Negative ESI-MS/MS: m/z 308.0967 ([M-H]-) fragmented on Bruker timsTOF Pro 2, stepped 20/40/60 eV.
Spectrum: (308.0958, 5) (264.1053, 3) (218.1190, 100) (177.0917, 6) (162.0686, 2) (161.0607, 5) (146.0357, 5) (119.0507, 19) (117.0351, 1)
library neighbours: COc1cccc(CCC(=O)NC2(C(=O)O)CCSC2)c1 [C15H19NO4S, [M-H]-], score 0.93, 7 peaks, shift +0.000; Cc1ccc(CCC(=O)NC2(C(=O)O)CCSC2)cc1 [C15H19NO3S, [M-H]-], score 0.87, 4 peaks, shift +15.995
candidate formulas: C15H19NO4S (+1.6 ppm), C11H12F5N5 (+8.7 ppm), C11H21ClN3O3P (+9.9 ppm); 42 CHNOPSFCl formulas within 10 ppm
formula: C15H19NO4S
fragments: 218.1190 C13H16NO2-, 146.0357 C9H6O2-, 119.0507 C8H7O-
rdbe: 7
smiles: COc1ccc(CCC(=O)NC2(C(=O)O)CCSC2)cc1
